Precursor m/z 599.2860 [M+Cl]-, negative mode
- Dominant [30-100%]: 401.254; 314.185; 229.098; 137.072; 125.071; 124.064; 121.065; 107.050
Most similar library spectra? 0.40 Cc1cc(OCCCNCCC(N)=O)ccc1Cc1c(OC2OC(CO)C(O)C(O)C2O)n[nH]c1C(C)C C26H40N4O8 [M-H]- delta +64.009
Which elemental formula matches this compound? C28H44N4O8
Substructure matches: amide; alcohol; secondary amine; glycoside; benzene ring; pyrazole
Annotated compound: Mizagliflozin
Structure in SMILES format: Cc1cc(OCCCNCC(C)(C)C(N)=O)ccc1Cc1c(OC2OC(CO)C(O)C(O)C2O)n[nH]c1C(C)C
Instrument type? Orbitrap ID-X
Energy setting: NCE 60
